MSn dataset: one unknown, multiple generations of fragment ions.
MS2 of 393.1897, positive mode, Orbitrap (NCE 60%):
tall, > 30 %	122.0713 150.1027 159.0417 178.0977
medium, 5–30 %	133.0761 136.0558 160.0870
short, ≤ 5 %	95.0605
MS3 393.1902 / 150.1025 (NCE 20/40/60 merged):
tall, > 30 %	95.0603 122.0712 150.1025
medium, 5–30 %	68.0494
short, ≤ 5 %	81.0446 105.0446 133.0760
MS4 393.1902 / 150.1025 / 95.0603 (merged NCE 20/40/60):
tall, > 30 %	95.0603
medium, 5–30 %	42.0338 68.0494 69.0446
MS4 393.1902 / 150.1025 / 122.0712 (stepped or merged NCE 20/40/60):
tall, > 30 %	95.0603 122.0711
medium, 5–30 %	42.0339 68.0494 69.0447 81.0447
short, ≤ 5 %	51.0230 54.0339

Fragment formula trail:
C20H24F3N4O+, minus C12H12F3NO gives C8H12N3+, minus C3H5N gives C5H7N2+
C20H24F3N4O+, minus C12H12F3NO gives C8H12N3+, minus C2H4 gives C6H8N3+
How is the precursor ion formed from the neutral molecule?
[M+H]+
Which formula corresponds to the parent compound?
C20H23F3N4O
Translate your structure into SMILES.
n1cc(C(=O)N(Cc2ccccc2C(F)(F)F)C2CC2)c2n1CCCC2CN
